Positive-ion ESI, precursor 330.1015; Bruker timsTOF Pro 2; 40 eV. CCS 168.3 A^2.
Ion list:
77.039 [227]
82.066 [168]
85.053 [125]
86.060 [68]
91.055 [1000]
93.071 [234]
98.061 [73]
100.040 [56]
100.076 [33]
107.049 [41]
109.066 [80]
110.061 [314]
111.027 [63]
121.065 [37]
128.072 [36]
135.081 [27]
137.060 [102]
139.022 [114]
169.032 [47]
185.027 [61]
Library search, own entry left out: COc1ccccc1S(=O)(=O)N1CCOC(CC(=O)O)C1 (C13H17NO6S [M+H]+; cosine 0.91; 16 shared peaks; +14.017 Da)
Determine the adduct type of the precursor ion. [M+H]+
Formulas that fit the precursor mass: C7H16F5N5O2S (-0.8 ppm), C15H15N5O2S (-1.3 ppm), C14H19NO6S (+2.8 ppm), C10H13ClFN9O (+8.1 ppm); 58 CHNOPSFCl formulas within 10 ppm
What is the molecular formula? C14H19NO6S
Tentative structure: COc1ccc(C)cc1S(=O)(=O)N1CCOC(CC(=O)O)C1
